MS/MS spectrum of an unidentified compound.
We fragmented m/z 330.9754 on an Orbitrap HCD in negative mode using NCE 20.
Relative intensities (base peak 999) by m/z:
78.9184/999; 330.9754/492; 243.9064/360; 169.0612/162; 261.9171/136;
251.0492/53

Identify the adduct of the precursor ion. [M-H]-. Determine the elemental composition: C11H13BrN2O3S. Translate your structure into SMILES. C(NC(=O)c1csc(Br)c1)C(=O)N1CCOCC1.
